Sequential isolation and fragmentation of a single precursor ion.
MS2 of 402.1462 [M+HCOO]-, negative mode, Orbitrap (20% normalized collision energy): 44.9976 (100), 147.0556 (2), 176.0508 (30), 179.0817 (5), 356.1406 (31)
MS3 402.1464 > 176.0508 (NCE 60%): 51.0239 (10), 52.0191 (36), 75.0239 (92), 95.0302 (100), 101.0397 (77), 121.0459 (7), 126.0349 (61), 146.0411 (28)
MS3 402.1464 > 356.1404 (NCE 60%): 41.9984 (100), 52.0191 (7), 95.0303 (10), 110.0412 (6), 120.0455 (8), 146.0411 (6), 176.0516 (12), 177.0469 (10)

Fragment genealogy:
C20H21FN3O5- -(CH2O2)-> C19H19FN3O3-
{"formula": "C19H20FN3O3", "smiles": "COc1ccccc1CNC(=O)NC1CC(=O)N(c2cccc(F)c2)C1"}
